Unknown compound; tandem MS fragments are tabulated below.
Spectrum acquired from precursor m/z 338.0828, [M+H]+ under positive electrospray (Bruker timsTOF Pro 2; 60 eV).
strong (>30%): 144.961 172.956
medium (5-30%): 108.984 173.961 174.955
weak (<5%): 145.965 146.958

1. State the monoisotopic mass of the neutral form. 337.0749
2. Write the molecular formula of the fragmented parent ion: C16H18Cl2N3O+
3. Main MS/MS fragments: 172.956 C7H3Cl2O+, 144.961 C6H3Cl2+, 108.984 C6H2Cl+
4. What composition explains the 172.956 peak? C7H3Cl2O+
5. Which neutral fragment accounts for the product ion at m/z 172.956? C9H15N3
6. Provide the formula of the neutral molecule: C16H17Cl2N3O
7. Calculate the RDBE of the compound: 9
8. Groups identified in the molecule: amide; benzene ring; piperidine; pyrazole; aryl chloride
9. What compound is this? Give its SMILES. Cn1cc(C2CCN(C(=O)c3c(Cl)cccc3Cl)CC2)cn1
10. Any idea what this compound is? 1-(2,6-dichlorobenzoyl)-4-(1-methyl-1H-pyrazol-4-yl)piperidine
